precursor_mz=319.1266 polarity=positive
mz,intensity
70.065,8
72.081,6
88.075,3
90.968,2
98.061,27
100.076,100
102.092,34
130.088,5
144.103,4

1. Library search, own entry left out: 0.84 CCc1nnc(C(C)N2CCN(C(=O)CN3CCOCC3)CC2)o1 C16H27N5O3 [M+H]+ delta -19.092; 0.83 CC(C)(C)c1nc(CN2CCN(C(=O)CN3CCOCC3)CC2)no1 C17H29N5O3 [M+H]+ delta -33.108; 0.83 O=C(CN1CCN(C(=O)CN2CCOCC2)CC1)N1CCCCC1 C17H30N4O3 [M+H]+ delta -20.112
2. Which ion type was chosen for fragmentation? [M+H]+
3. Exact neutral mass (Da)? 318.1184
4. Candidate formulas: C16H21ClF2O2 (-1.5 ppm), C18H20FO2P (+2.6 ppm), C12H22N4O2S2 (+2.8 ppm), C7H23ClN8S2 (+5.5 ppm), C16H24ClFOS (-8.5 ppm); 57 CHNOPSFCl formulas within 10 ppm
5. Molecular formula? C12H22N4O2S2
6. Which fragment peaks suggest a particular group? 100.076 = methylene-morpholinium
7. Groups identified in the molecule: alcohol, tertiary amine, thioether, morpholine
8. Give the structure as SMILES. CSc1nnc(CN(C)CC(O)CN2CCOCC2)s1
9. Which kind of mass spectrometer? Bruker timsTOF Pro 2
10. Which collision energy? 60 eV
11. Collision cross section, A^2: 167.9
